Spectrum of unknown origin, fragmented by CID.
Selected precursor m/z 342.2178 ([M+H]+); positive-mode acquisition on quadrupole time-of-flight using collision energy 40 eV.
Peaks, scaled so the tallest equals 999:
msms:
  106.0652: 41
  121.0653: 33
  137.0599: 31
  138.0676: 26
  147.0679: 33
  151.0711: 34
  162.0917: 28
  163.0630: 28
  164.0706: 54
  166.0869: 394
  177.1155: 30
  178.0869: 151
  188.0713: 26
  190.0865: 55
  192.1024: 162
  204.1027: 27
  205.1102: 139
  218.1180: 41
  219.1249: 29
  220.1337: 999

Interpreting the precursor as [M+H]+ gives M = 342.2178 - 1.0073, i.e. 341.2105 Da.
Formula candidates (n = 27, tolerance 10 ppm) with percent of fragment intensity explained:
C20H27N3O2 +0.6 ppm, 99%
C17H28FN3O3 -2.8 ppm, 92%
C18H32NO3P -4.3 ppm, 92%
C10H28FN9OS -4.8 ppm, 91%
C17H31N3O2S -9.3 ppm, 92%
The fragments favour C20H27N3O2 (+0.6 ppm; RDBE 9).
How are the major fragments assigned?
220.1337 C13H18NO2+, loss of C7H10N2
205.1102 C12H15NO2+, loss of C8H13N2
192.1024 C11H14NO2+, loss of C9H14N2
178.0869 C10H12NO2+, loss of C10H16N2
166.0869 C9H12NO2+, loss of C11H16N2
Which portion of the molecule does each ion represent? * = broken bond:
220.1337 *C1CCN(c2cc(OC)cc(OC)c2)CC1
The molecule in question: 1-(3,5-dimethoxyphenyl)-N-[1-(pyridin-2-yl)ethyl]piperidin-4-amine (C20H27N3O2), SMILES COc1cc(OC)cc(N2CCC(NC(C)c3ccccn3)CC2)c1.
